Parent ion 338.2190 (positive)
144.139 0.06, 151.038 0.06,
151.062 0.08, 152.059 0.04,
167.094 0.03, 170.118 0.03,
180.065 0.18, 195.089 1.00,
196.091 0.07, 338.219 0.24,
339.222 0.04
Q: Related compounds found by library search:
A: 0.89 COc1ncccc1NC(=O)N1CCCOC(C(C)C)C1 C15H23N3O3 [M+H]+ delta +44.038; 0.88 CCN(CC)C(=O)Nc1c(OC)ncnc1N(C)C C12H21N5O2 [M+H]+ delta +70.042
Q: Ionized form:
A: [M+H]+
Q: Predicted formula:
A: C16H27N5O3
Q: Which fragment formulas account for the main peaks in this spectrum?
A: 195.089 C8H11N4O2+, 151.062 C6H7N4O+, 144.139 C8H18NO+
Q: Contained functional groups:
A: methoxy, urea, morpholine, pyrimidine
Q: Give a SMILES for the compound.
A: COc1ncnc(N(C)C)c1NC(=O)N1CCOC(C(C)(C)C)C1
Q: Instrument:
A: Bruker timsTOF Pro 2
Q: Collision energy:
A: 20/40/60 eV combined
Q: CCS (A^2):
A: 185.9
